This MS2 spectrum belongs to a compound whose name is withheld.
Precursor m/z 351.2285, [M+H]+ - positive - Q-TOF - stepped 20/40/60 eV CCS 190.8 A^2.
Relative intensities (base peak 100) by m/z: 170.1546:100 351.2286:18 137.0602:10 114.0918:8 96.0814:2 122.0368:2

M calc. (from [M+H]+): 351.2285 - 1.0073 = 350.2212 Da
Candidates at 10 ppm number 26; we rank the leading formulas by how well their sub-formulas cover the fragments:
C19H30N2O4 +1.9 ppm, 100%
C15H26N8O2 +9.6 ppm, 100%
C13H31N6O3P +4.8 ppm, 92%
C12H27FN8O3 +6.3 ppm, 92%
While C19H30N2O4 and C15H26N8O2 explain an equal share of the peaks, the assignment goes to C19H30N2O4 (+1.9 ppm, RDBE 6).
Interpretation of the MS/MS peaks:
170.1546 C10H20NO+, loss of C9H11NO3
137.0602 C8H9O2+, loss of C11H22N2O2
114.0918 C6H12NO+, loss of C13H19NO3
Bond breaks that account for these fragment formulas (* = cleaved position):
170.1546 *C(C(C)C)N1CC(C)OC(C)C1
137.0602 *Cc1ccc(OC)c(O)c1
114.0918 *N1CC(C)OC(C)C1
What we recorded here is 2-(2,6-dimethylmorpholin-4-yl)-N-[(3-hydroxy-4-methoxyphenyl)methyl]-3-methylbutanamide, with formula C19H30N2O4 and SMILES COc1ccc(CNC(=O)C(C(C)C)N2CC(C)OC(C)C2)cc1O.
